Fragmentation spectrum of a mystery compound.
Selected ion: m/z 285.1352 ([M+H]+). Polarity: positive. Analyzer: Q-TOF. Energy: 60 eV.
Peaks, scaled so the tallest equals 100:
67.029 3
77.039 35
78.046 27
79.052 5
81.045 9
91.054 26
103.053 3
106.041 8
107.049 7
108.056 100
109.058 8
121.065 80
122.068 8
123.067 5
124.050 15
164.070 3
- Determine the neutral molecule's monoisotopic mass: 284.1273
- Precursor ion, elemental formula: C15H17N4O2+
- Which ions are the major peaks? 121.065 C8H9O+, 91.054 C7H7+, 81.045 C4H5N2+, 78.046 C6H6+, 77.039 C6H5+
- Label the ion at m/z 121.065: C8H9O+
- Interpret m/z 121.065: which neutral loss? C7H8N4O
- List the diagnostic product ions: 121.065 = methoxybenzyl; 107.049 = hydroxybenzyl; 91.054 = benzyl/tropylium; 77.039 = phenyl
- Chemical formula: C15H16N4O2
- Sum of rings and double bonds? 10
- Identify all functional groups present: methoxy, benzene ring, pyrazole
- Suggested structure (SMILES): COc1ccc(CCc2nc(-c3cnn(C)c3)no2)cc1
- Compound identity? 5-[2-(4-methoxyphenyl)ethyl]-3-(1-methyl-1H-pyrazol-4-yl)-1,2,4-oxadiazole
